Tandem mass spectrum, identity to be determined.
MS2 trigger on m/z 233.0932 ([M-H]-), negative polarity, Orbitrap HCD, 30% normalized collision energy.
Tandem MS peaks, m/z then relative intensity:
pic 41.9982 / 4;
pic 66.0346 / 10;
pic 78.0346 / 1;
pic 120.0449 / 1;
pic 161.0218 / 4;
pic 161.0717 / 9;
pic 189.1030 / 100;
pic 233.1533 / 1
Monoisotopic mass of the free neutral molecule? 234.1004. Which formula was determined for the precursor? C12H13N2O3-. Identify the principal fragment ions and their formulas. 189.1030 C11H13N2O-; 161.0717 C9H9N2O-; 66.0346 C4H4N-; 41.9982 CNO-. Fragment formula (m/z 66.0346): C4H4N-. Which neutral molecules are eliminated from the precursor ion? CO2 (carbon dioxide) to 189.1030. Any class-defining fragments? 41.9982 = cyanate. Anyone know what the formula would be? C12H14N2O3. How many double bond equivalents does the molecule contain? 7. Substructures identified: carboxylic acid, amide, pyridine. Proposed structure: c1ccc(C(=O)NC2(C)CCC2)nc1C(=O)O.
